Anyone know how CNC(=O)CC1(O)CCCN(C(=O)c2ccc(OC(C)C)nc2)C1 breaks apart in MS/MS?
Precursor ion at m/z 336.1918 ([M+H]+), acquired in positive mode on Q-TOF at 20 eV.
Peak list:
m/z,Intensity (%),Ion
82.0650,3,C5H8N+
96.0808,5,C6H10N+
122.0239,13,C6H4NO2+
137.1075,3,C8H13N2+
155.1183,100,C8H15N2O+
164.0711,17,C9H10NO2+
173.1292,19,C8H17N2O2+
276.1346,37,C14H18N3O3+
294.1451,40,C14H20N3O4+
318.1815,12,C17H24N3O3+
336.1920,51,C17H26N3O4+
CCS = 185.4
